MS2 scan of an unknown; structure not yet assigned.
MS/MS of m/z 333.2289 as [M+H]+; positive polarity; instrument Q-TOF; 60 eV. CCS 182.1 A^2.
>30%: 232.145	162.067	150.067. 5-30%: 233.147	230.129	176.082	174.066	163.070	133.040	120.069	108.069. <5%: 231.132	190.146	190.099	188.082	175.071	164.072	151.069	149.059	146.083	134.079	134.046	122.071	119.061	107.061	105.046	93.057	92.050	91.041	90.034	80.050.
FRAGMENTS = 232.145 C13H18N3O+; 230.129 C13H16N3O+; 162.067 C8H8N3O+; 150.067 C7H8N3O+; 133.040 C7H5N2O+
FORMULA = C18H28N4O2
SMILES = N1(c2cc(CNC(=O)N(CCO)C3CC3)ccn2)CCCCCC1
NAME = 1-{[2-(azepan-1-yl)pyridin-4-yl]methyl}-3-cyclopropyl-3-(2-hydroxyethyl)urea
